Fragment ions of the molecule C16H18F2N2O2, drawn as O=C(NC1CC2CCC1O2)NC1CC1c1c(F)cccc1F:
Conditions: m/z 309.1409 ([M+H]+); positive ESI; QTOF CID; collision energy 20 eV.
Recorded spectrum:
{pic 79.054 / 0.029 (C6H7+); pic 96.081 / 0.033 (C6H10N+); pic 97.065 / 0.064 (C6H9O+); pic 114.092 / 1.000 (C6H12NO+); pic 170.078 / 0.540 (C9H10F2N+); pic 309.141 / 0.320 (C16H19F2N2O2+)}
Collision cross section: 166.3
